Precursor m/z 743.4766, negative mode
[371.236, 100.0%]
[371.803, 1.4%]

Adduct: [2M-H]-. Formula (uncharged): C22H32N2O3. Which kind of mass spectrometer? Bruker timsTOF Pro 2. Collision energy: 20 eV. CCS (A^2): 283.6.
